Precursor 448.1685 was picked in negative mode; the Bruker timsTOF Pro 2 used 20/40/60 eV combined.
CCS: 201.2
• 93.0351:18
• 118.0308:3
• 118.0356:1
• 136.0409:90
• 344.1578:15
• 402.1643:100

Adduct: [M+HCOO]-
Formula: C21H23F2N3O3
Fragments: 402.1643 C21H22F2N3O3-, 344.1578 C19H20F2N3O-, 136.0409 C7H6NO2-, 93.0351 C6H5O-
Smiles: NC(=O)c1ccc(OCC(=O)NC2CCN(Cc3ccc(F)c(F)c3)CC2)cc1
